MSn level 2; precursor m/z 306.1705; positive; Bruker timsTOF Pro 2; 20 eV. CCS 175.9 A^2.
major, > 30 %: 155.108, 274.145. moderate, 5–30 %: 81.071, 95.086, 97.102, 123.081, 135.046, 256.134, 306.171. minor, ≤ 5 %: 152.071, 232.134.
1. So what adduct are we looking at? [M+H]+
2. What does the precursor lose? CH4O (methanol) to 274.145
3. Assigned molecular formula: C17H23NO4
4. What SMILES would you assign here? COC1CCCC(CC(=O)NCc2cccc(C(=O)O)c2)C1
